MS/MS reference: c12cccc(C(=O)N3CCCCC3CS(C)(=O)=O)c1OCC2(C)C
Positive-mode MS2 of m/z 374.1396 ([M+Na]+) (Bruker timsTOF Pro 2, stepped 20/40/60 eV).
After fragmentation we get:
133.0292 / 8
175.0758 / 19 <C11H11O2+>
256.1343 / 4
272.1655 / 60 <C17H22NO2+>
374.1396 / 100 <C18H25NNaO4S+>
CCS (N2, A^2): 183.4
